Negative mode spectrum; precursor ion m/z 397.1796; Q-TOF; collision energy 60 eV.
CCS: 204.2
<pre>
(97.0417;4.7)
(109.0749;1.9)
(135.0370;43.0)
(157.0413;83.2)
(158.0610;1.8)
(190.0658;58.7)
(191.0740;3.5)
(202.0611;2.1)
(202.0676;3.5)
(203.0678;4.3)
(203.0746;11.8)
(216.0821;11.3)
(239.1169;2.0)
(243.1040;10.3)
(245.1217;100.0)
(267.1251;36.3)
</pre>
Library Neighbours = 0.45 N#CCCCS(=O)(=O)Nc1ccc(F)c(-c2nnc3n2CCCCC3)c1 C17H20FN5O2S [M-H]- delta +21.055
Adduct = [M-H]-
Candidate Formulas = C20H23FN6O2 (+0.6 ppm), C19H28ClFN4O2 (-4.0 ppm), C15H30N2O10 (-8.0 ppm), C25H31ClS (+8.5 ppm), C19H37Cl2O2P (-9.9 ppm); 93 CHNOPSFCl formulas within 10 ppm
Formula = C20H23FN6O2
Groups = amide; benzene ring; aryl fluoride
Smiles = Cc1noc(CCCC(=O)Nc2cc(-c3nnc4n3CCCCC4)ccc2F)n1
